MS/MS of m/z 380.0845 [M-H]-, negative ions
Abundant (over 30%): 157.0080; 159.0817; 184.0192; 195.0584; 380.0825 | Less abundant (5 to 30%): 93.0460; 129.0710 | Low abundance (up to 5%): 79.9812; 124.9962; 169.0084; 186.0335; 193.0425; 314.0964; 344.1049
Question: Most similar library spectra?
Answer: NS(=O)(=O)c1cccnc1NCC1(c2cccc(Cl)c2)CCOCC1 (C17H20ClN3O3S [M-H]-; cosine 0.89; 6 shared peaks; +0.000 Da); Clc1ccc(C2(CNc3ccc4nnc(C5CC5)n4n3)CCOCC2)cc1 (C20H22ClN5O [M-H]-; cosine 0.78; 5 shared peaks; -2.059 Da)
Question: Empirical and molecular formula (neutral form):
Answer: C17H20ClN3O3S
Question: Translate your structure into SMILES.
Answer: C1CC(CNc2ncccc2S(N)(=O)=O)(c2ccc(Cl)cc2)CCO1
Question: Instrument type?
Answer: Bruker timsTOF Pro 2
Question: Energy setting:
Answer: 40 eV
Question: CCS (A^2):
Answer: 184.6
